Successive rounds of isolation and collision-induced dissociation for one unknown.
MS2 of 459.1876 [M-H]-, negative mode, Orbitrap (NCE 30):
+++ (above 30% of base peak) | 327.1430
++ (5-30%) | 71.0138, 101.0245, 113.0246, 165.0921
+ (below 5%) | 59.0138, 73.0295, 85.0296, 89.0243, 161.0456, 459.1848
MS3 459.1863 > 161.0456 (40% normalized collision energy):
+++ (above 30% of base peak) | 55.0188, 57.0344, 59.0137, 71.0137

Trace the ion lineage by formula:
C21H31O11- -(C15H22O6)-> C6H9O5-
1. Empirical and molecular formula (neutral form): C21H32O11
2. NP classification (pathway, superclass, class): Shikimates and Phenylpropanoids > Phenylethanoids (C6-C2)
3. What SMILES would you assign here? c1cc(CCC(C)OC2OC(COC3OC(CO)C(O)C3O)C(O)C(O)C2O)ccc1O
4. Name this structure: 6''-Arabinosylrhododendrin
5. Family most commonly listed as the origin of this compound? Betulaceae
